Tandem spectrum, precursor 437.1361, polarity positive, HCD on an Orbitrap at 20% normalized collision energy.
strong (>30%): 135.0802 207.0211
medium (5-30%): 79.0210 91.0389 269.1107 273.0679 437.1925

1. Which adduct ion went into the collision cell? [M+H]+
2. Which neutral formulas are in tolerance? C22H25ClO7 (-0.1 ppm), C20H27ClF2O4S (+0.4 ppm), C17H22ClN8O2P (-0.8 ppm), C16H26ClN4O6P (+2.2 ppm), C14H23F3N2O10 (-3.8 ppm); 131 CHNOPSFCl formulas within 5 ppm
3. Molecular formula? C22H25ClO7
4. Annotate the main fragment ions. 273.0679 C16H14ClO2+, 207.0211 C11H8ClO2+, 135.0802 C9H11O+, 91.0389 C3H7O3+
5. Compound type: Diphenylmethanes
6. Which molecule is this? Ertugliflozin
7. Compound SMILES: OCC12COC(c3ccc(Cl)c(Cc4ccc(OCC)cc4)c3)(O1)C(O)C(O)C2O
